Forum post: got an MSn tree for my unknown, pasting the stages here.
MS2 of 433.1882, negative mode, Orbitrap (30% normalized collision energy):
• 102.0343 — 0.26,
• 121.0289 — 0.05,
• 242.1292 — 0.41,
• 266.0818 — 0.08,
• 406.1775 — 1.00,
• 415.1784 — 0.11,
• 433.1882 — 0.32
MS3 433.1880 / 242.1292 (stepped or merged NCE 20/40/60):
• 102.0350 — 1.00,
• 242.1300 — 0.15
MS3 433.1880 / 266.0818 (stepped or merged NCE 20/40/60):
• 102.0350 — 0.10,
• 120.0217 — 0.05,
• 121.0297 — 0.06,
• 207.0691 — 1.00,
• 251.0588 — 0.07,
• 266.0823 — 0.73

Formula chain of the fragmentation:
C24H25N4O4-, minus C10H9NO3 gives C14H16N3O-
{"adduct": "[M-H]-", "formula": "C24H26N4O4", "smiles": "COC(=O)c1ccc(C(=O)NCc2nn(CCN3CCCC3)c(=O)c3ccccc23)cc1"}
